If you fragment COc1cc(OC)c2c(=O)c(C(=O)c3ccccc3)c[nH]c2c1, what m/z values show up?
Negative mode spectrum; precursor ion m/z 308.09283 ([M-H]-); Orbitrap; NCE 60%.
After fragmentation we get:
159.03169 (11, C9H5NO2-), 186.01879 (22, C10H4NO3-), 188.03437 (15, C10H6NO3-), 222.05502 (6), 234.05511 (16, C15H8NO2-), 235.06283 (15, C15H9NO2-), 236.07074 (10, C15H10NO2-), 249.04217 (13, C15H7NO3-), 250.05005 (36, C15H8NO3-), 262.04996 (27, C16H8NO3-), 263.05784 (12, C16H9NO3-), 264.06566 (100, C16H10NO3-), 277.03708 (25, C16H7NO4-), 278.04491 (19, C16H8NO4-), 292.06065 (56, C17H10NO4-), 293.06848 (9, C17H11NO4-)
